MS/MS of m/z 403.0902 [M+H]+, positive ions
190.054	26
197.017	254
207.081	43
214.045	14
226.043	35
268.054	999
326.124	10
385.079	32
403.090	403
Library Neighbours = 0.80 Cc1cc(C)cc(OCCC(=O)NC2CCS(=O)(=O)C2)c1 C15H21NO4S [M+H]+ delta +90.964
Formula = C17H20ClFN2O4S
Neutral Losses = H2O (water) to 385.079
Smiles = O=C(CCNC(=O)C1CC1c1c(F)cccc1Cl)NC1CCS(=O)(=O)C1
Name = 3-{[2-(2-chloro-6-fluorophenyl)cyclopropyl]formamido}-N-(1,1-dioxo-1lambda6-thiolan-3-yl)propanamide
Instrument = Bruker timsTOF Pro 2
Collision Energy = 20 eV
Ccs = 198.7
